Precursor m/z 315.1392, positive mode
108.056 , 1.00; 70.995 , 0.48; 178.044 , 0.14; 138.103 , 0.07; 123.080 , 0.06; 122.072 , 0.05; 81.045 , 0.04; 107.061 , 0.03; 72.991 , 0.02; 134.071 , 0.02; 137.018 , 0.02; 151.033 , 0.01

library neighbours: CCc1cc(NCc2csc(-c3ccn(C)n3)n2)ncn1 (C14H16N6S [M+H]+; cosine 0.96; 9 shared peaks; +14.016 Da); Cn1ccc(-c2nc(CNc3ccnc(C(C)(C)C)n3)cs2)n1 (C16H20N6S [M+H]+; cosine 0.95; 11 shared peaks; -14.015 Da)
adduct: [M+H]+
formula: C15H18N6S
smiles: CC(C)c1cc(NCc2csc(-c3ccn(C)n3)n2)ncn1
instrument: Bruker timsTOF Pro 2
collision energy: 60 eV
ccs: 177.1
